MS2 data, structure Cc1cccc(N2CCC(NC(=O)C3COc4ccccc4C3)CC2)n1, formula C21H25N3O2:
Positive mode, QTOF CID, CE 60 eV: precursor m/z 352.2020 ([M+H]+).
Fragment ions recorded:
77.039:42[C6H5+] 79.055:39[C6H7+] 92.050:378[C6H6N+] 103.055:51[C8H7+] 105.071:263[C8H9+] 121.077:999[C7H9N2+] 146.084:26[C9H10N2+] 147.092:279[C9H11N2+] 159.093:35[C10H11N2+] 173.108:44[C11H13N2+] 175.124:60[C11H15N2+]
